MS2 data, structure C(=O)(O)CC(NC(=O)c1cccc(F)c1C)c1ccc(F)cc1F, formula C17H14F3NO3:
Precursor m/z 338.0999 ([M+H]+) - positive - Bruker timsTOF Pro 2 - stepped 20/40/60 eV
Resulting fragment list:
small [≤ 5 %]: 111.0610 [C7H8F+], 278.0796 [C15H11F3NO+], 139.0360, 142.0471, 95.0298. medium [5–30 %]: 154.0667 [C8H9FNO+], 143.0309, 83.0300, 167.0308 [C9H5F2O+], 115.0359 [C6H5F2+]. large [> 30 %]: 137.0405, 109.0453 [C7H6F+].
CCS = 250.0
